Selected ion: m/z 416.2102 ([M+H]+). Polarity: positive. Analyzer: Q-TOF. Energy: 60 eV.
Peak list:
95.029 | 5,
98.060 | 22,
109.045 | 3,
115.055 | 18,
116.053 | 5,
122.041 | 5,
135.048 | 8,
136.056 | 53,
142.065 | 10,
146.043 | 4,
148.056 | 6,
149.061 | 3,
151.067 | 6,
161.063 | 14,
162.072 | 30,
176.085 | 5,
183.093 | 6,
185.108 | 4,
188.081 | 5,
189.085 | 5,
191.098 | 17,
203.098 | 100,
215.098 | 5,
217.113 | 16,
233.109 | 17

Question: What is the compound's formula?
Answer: C21H26FN5O3
Question: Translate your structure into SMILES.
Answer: COCCc1nc(CN2CCOCC2c2c(C)nn(-c3ccccc3F)c2C)no1
